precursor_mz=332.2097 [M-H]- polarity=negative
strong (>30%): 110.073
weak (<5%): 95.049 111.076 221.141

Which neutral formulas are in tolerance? C17H27N5O2 (+1.5 ppm), C14H28FN5O3 (-1.9 ppm), C16H31NO6 (+5.5 ppm), C12H25F2N9 (-9.4 ppm); 12 CHNOPSFCl formulas within 10 ppm. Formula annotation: C17H27N5O2. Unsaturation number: 7. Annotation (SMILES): CCc1cc(NC(=O)C2CCCN(C(=O)NC3CCCC3)C2)[nH]n1. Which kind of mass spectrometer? Bruker timsTOF Pro 2. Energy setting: 60 eV. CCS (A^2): 181.7.
